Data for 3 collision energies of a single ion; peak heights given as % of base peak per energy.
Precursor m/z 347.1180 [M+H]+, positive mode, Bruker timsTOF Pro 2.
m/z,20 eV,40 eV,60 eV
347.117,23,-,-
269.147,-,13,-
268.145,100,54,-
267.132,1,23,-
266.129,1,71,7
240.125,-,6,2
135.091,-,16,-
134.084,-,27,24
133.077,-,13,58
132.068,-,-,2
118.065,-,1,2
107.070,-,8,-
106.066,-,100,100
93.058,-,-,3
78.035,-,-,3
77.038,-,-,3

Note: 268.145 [C16H18N3O+] is the top peak at low CE, replaced by 106.066 [C7H8N+] once the energy is high.
Annotate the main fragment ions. 268.145 C16H18N3O+, 266.129 C16H16N3O+, 135.091 C8H11N2+, 134.084 C8H10N2+, 133.077 C8H9N2+, 106.066 C7H8N+. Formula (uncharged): C16H18N4O3S. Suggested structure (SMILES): NS(=O)(=O)N1CCc2ccc(NC(=O)CCc3ccncc3)cc21.
